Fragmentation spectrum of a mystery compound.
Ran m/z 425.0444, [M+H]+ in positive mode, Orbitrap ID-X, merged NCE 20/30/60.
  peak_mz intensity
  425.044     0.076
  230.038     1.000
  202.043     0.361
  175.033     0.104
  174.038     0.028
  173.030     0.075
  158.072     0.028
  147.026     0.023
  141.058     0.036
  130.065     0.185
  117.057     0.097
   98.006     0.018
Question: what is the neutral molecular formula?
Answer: C18H12ClF3N4OS
Question: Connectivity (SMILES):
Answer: O=C(CSc1ccc(-c2ccccn2)nn1)Nc1cc(C(F)(F)F)ccc1Cl
